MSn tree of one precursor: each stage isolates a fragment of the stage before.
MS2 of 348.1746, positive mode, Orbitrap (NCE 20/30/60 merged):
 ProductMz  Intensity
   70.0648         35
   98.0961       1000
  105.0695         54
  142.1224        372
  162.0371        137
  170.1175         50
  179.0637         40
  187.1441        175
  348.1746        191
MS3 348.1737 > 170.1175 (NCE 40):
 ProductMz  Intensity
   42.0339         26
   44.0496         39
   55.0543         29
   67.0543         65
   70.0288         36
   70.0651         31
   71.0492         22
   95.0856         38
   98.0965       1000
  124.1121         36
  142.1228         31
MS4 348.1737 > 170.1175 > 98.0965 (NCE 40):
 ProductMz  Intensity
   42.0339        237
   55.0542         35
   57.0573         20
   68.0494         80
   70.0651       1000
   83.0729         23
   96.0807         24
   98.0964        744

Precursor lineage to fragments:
C18H26N3O2S+ -(C9H10N2S)-> C9H16NO2+ -(C3H4O2)-> C6H12N+
adduct: [M+H]+
formula: C18H25N3O2S
smiles: O=C(CN1CCCCC1CCO)NCCc1nc2ccccc2s1
